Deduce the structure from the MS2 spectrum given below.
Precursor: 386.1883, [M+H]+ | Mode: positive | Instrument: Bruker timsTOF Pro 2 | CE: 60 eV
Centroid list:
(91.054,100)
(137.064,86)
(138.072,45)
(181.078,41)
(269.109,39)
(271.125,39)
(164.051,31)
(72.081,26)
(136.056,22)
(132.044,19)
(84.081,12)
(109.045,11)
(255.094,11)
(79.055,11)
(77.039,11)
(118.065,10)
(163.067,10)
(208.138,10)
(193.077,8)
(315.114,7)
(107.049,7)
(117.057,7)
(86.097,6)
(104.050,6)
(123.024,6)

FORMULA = C21H24FN3O3
NAME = (2S)-2-{[4-(4-ethylpiperazin-1-yl)-3-fluorophenyl]formamido}-2-phenylacetic acid
SMILES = CCN1CCN(c2ccc(C(=O)NC(C(=O)O)c3ccccc3)cc2F)CC1
